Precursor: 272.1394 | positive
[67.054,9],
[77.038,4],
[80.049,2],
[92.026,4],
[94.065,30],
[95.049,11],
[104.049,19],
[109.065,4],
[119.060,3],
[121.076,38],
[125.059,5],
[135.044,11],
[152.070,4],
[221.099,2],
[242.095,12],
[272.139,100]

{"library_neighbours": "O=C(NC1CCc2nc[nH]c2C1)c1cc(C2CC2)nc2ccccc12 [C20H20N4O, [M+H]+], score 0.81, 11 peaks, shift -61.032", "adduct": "[M+H]+", "neutral_mass": "271.1321", "candidate_formulas": "C15H17N3O2 (+0.2 ppm), C8H17N9S (-2.4 ppm), C10H18ClN7 (+3.3 ppm), C9H23Cl2N5 (-3.4 ppm), C10H17F4N3O (+5.0 ppm); 10 CHNOPSFCl formulas within 5 ppm", "formula": "C15H17N3O2", "rdbe": "9", "smiles": "COc1cccc(C(=O)NC2CCc3nc[nH]c3C2)c1", "instrument": "Orbitrap ID-X, MSn scans merged into one pseudo-MS2", "collision_energy": "NCE 15/20/30/40/60 merged"}
